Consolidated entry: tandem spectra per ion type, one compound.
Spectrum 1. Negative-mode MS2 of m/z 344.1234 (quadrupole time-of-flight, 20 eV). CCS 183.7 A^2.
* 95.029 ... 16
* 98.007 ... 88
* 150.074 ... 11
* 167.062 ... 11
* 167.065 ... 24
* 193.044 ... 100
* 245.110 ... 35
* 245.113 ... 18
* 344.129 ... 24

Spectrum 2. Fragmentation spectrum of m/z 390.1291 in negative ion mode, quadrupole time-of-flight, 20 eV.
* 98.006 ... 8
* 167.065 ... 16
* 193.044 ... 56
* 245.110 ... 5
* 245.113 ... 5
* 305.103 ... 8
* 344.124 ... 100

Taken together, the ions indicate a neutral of 345.1307 from 344.1234 as [M-H]-, 345.1309 from 390.1291 as [M+HCOO]-.
Which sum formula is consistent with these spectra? C18H20FN3OS
Peak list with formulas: from the [M-H]- precursor, 245.110 C14H14FN2O-; 193.044 C9H9N2OS-; 167.065 C8H11N2S-; 98.007 C4H4NS-
Deduced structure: Cc1csc(C(NC(=O)NC2(c3cccc(F)c3)CC2)C2CC2)n1
